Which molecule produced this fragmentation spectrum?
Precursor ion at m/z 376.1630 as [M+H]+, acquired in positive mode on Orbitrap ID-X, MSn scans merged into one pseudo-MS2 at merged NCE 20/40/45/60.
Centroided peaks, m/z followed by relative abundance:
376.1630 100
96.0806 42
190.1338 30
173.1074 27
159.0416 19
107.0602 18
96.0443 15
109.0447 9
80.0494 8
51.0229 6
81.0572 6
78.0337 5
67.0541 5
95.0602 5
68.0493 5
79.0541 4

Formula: C20H20F3N3O
Groups: amide, benzene ring, pyridine, pyrrolidine, trifluoromethyl
Smiles: O=C(Cc1cccc(C(F)(F)F)c1)N1CCC2CN(c3ccccn3)CC21
